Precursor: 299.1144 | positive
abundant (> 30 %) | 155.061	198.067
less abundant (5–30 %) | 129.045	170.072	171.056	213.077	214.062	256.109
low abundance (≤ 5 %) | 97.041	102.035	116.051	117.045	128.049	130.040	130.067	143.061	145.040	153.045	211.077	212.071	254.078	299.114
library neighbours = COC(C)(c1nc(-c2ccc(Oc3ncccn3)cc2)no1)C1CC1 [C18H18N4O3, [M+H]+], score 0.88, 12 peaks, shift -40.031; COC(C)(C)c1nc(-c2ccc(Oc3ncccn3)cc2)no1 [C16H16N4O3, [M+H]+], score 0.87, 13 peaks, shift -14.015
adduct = [M+H]+
formula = C15H14N4O3
groups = benzene ring, pyrimidine
smiles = CCOCc1nc(-c2ccc(Oc3ncccn3)cc2)no1
instrument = Bruker timsTOF Pro 2
collision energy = 40 eV
ccs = 182.1
